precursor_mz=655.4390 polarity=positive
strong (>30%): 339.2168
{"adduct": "[2M+Na]+", "formula": "C18H28N4O", "instrument": "Bruker timsTOF Pro 2", "collision_energy": "stepped 20/40/60 eV", "ccs": "259.9"}
